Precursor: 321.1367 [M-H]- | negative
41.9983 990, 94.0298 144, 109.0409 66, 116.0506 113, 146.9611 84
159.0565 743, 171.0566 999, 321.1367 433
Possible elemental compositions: C11H23F4N2O2P (+2.0 ppm), C17H23ClN2O2 (-2.6 ppm), C9H20FN8O2P (+2.8 ppm), C18H18N4O2 (+3.1 ppm); 20 CHNOPSFCl formulas within 5 ppm. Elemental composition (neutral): C18H18N4O2. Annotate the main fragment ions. 171.0566 C10H7N2O-; 159.0565 C9H7N2O-; 116.0506 C8H6N-; 109.0409 C5H5N2O-; 94.0298 C5H4NO-; 41.9983 CNO-. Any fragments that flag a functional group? 41.9983 = cyanate. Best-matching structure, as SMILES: Cc1ccc(=O)n(CC2CN(C(=O)c3ccc4cc[nH]c4c3)C2)n1. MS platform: Orbitrap ID-X. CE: 45% (normalized).
